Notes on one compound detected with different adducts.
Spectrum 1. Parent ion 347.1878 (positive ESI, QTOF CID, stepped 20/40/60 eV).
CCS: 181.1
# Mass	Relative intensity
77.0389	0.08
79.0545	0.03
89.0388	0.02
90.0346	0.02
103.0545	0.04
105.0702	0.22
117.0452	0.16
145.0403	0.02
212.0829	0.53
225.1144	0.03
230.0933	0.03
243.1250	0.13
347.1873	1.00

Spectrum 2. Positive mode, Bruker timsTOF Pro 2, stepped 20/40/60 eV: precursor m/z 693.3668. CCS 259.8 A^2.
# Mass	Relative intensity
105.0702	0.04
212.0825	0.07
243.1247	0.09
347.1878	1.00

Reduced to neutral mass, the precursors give 346.1805 from 347.1878 as [M+H]+; 346.1798 from 693.3668 as [2M+H]+.
1. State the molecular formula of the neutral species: C21H22N4O
2. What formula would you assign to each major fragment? from the [M+H]+ precursor, 243.1250 C13H15N4O+; 212.0829 C12H10N3O+; 105.0702 C8H9+; 103.0545 C8H7+; 77.0389 C6H5+
3. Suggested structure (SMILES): CN(CCc1ccccc1)C(=O)c1nc(C2CC2)n(-c2ccccc2)n1
4. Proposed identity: 5-cyclopropyl-N-methyl-1-phenyl-N-(2-phenylethyl)-1H-1,2,4-triazole-3-carboxamide
